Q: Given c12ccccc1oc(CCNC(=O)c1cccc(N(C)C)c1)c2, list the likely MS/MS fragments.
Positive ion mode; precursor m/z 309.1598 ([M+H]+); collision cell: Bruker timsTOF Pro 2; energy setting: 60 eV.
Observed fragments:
strong (>30%): 106.066 115.055 144.058
medium (5-30%): 77.040 79.056 91.055 105.058 117.071 120.082 121.089 134.061 149.072
CCS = 168.1
